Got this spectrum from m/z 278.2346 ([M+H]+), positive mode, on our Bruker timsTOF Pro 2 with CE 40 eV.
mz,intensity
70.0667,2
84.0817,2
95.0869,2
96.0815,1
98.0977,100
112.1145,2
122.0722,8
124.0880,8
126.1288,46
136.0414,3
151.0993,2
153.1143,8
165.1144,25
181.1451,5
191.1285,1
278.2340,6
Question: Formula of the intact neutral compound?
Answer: C15H27N5
Question: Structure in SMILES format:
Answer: C1CCC(CCN(C)c2ccnc(N(C)C)n2)N(C)C1
